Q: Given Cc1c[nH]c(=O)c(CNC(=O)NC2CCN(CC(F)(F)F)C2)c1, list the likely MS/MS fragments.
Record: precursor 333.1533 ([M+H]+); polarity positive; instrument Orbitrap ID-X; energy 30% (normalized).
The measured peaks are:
- 122.0596 (100);
- 139.0862 (21);
- 152.0677 (4);
- 165.0656 (12);
- 169.0943 (22)
